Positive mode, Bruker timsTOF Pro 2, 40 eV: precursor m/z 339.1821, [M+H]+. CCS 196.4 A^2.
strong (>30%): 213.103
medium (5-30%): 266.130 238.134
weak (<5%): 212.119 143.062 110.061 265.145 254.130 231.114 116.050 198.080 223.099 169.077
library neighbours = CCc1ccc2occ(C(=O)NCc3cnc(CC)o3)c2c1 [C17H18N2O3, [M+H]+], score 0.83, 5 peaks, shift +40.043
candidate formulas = C19H22N4O2 (+1.6 ppm), C16H26ClF3N2 (+3.4 ppm), C14H22F4N4O (+5.5 ppm), C12H27FN6S2 (+7.6 ppm); 38 CHNOPSFCl formulas within 10 ppm
formula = C19H22N4O2
precursor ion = C19H23N4O2+
fragments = 213.103 C13H13N2O+, 212.119 C13H14N3+, 143.062 C9H7N2+
smiles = CCc1ncc(CNC(=O)c2cc(C(C)C)n(-c3ccccc3)n2)o1
